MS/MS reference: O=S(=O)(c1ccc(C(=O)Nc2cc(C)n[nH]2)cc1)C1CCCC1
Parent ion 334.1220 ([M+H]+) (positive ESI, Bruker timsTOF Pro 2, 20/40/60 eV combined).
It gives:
[76.031  45; 93.034  31; 104.026  165; 115.042  30; 121.029  146; 142.053  33; 151.993  135; 168.056  30; 168.996  53; 179.071  25; 183.080  941; 199.075  37; 200.081  27; 201.090  347; 220.054  36; 248.049  388; 250.047  27; 266.060  285; 316.112  121; 334.123  1000]
